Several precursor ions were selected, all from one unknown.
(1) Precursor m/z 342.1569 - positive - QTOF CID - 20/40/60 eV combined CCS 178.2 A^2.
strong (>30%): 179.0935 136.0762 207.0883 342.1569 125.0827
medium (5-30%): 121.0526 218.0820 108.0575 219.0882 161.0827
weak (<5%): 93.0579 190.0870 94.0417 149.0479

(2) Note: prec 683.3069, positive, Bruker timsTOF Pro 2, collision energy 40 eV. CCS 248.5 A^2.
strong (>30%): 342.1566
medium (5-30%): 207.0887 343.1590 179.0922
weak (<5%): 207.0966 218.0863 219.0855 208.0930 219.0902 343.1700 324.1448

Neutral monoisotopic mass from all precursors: 341.1496 from 342.1569 as [M+H]+, 341.1498 from 683.3069 as [2M+H]+.
Suggest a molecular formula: C17H19N5O3. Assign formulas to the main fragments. from the [M+H]+ precursor, 207.0883 C9H11N4O2+; 179.0935 C8H11N4O+; 136.0762 C8H10NO+; 125.0827 C5H9N4+; 121.0526 C5H5N4+. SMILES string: COc1ccc(N2CC(C(=O)Nc3nncn3C3CC3)CC2=O)cc1.
